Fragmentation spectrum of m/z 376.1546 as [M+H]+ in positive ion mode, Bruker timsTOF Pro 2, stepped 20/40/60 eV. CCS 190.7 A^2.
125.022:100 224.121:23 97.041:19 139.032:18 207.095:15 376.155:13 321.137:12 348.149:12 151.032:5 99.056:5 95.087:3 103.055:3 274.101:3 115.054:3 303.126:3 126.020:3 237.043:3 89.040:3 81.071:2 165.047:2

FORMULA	C18H22ClN5O2
NAME	1-(carbamoylmethyl)-N-{[1-(3-chlorophenyl)cyclohexyl]methyl}-1H-1,2,3-triazole-4-carboxamide
SMILES	NC(=O)Cn1cc(C(=O)NCC2(c3cccc(Cl)c3)CCCCC2)nn1
